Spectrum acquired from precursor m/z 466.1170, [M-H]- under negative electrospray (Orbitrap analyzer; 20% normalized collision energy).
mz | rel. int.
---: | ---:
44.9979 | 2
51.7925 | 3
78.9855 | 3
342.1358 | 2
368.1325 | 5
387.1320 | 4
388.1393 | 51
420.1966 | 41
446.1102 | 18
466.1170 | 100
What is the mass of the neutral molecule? 467.1239
Possible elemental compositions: C20H20F3N5O3S (+0.8 ppm), C15H23F6N5OS2 (-1.2 ppm), C17H33Cl2FNO4PS (+2.9 ppm), C21H29Cl2F2NO2S (-4.6 ppm); 151 CHNOPSFCl formulas within 5 ppm
Chemical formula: C20H20F3N5O3S
Annotated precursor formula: C20H19F3N5O3S-
Which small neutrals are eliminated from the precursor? FH (hydrogen fluoride) to 446.1102
Which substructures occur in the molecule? phenol; aniline nitrogen; sulfonamide; benzene ring; pyrimidine; trifluoromethyl
Structure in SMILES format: CN(c1cccc(CNc2nc(Nc3ccc(O)cc3)ncc2C(F)(F)F)c1)S(C)(=O)=O
